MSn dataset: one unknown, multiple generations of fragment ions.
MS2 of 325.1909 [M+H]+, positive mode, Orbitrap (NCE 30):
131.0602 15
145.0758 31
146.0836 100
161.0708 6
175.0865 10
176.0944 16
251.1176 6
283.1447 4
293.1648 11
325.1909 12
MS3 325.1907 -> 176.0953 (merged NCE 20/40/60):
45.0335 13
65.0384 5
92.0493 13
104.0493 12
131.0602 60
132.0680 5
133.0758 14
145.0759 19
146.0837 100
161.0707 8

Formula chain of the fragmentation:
C20H25N2O2+ -(C10H13O)-> C10H12N2O+
FORMULA: C20H24N2O2
SMILES: COCn1c(COc2cc(C)ccc2C(C)C)nc2ccccc21
